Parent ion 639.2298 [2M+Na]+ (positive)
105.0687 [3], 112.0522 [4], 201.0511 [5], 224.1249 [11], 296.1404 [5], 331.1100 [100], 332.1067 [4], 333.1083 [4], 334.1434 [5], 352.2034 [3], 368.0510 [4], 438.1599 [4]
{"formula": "C15H20N2O3S", "fragments": "105.0687 C8H9+", "smiles": "c12cc(S(=O)(=O)N3CCC(C)(C)C3)ccc1CCNC2=O", "instrument": "Bruker timsTOF Pro 2", "collision_energy": "20/40/60 eV combined", "ccs": "246.5"}
